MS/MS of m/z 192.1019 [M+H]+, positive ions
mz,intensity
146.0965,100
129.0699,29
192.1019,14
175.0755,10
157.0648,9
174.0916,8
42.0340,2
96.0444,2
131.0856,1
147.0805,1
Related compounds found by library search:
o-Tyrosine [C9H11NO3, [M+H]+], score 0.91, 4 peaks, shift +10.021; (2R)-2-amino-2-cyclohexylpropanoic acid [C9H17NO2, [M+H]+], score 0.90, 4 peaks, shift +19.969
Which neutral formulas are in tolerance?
C11H13NO2 (0.0 ppm), C6H14ClN5 (+4.5 ppm)
Molecular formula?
C11H13NO2
What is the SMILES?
OC(=O)C1(N)CC(c2ccccc2)C1
Name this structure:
1-amino-3-phenylcyclobutane-1-carboxylic acid
Instrument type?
Orbitrap ID-X
Energy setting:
NCE 15
